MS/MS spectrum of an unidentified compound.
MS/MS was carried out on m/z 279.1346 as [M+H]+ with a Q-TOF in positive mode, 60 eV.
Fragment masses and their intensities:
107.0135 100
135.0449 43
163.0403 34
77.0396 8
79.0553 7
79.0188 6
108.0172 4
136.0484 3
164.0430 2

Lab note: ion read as [M+H]+, so M = 279.1346 - 1.0073 = 278.1273 Da.
A 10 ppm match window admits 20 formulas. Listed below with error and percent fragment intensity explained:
C11H19FN2O5 -1.7 ppm, 100%
C14H18N2O4 +2.4 ppm, 99%
C12H15FN6O -6.5 ppm, 31%
C14H19ClN4 -9.0 ppm, 79%
Tie-break: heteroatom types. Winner C14H18N2O4 (+2.4 ppm, RDBE 7); runner-up C11H19FN2O5 needs more element kinds.
Going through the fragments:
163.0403 C9H7O3+, loss of C5H12N2O
135.0449 C8H7O2+, loss of C6H12N2O2
107.0135 C6H3O2+, loss of C8H16N2O2
79.0553 C6H7+, loss of C8H12N2O4
79.0188 C5H3O+, loss of C9H16N2O3
77.0396 C6H5+, loss of C8H14N2O4; phenyl
Product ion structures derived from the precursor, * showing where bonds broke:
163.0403 *C(=O)c1ccc2c(c1)OCCO2
135.0449 *c1ccc2c(c1)OCCO2
What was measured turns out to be NCC1CN(C(=O)c2ccc3c(c2)OCCO3)CCO1, i.e. C14H18N2O4.
